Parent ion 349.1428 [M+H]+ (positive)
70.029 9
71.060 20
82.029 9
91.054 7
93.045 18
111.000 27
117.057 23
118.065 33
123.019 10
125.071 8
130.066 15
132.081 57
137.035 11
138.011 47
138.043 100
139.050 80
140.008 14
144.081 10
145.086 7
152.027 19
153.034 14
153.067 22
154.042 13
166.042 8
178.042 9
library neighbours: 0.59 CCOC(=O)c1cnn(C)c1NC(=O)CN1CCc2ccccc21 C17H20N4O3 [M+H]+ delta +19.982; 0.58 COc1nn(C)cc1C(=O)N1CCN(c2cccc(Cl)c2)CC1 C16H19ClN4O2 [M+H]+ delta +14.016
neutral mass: 348.1353
candidate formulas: C8H23ClFN8O2P (+0.3 ppm), C17H21ClN4O2 (+0.6 ppm), C15H25FN2O2S2 (+4.0 ppm), C15H26ClN2O3P (-4.1 ppm), C12H21FN6O3S (-7.1 ppm); 82 CHNOPSFCl formulas within 10 ppm
formula: C17H21ClN4O2
rdbe: 9
smiles: COc1c(C(=O)N2CCN(c3ccc(Cl)cc3)CC2)c(C)nn1C
instrument: Bruker timsTOF Pro 2
collision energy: 60 eV
ccs: 189.2
